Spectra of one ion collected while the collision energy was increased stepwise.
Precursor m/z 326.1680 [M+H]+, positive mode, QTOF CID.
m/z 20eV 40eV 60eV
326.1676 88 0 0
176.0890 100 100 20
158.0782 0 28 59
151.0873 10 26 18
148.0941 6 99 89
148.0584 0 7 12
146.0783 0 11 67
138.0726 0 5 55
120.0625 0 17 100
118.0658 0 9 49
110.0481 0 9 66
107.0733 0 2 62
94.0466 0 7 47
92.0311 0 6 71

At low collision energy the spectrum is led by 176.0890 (C8H12F2NO+); at high energy, 120.0625 (C5H8F2N+) takes over.
1. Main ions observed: 176.0890 C8H12F2NO+, 158.0782 C8H10F2N+, 148.0941 C7H12F2N+, 148.0584 C6H8F2NO+, 146.0783 C7H10F2N+, 120.0625 C5H8F2N+, 107.0733 C7H9N+, 94.0466 C3H6F2N+
2. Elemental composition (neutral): C16H21F2N3O2
3. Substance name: 1-(2,2-difluoroethyl)-4-{3-methyl-1H,2H,3H-pyrido[2,3-b][1,4]oxazine-1-carbonyl}piperidine
4. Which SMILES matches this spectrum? CC1CN(C(=O)C2CCN(CC(F)F)CC2)c2cccnc2O1
